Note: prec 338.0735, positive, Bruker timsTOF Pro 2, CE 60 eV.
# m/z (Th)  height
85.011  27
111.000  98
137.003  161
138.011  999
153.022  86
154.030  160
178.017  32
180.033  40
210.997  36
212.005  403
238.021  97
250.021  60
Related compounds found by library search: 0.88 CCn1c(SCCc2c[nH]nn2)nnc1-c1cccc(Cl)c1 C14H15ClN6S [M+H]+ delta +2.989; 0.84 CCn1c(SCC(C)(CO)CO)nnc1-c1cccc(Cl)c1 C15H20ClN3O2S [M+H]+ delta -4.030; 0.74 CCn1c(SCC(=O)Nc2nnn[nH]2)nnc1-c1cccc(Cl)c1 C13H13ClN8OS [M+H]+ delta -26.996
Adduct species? [M+H]+
Write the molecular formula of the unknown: C15H16ClN3O2S
Calculated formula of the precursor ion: C15H17ClN3O2S+
Which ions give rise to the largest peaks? 250.021 C11H9ClN3S+; 238.021 C10H9ClN3S+; 212.005 C8H7ClN3S+; 180.033 C8H7ClN3+; 111.000 C4H3N2S+
Which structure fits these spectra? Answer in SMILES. c1(-c2nnc(SCC3CCC(=O)O3)n2CC)cccc(Cl)c1
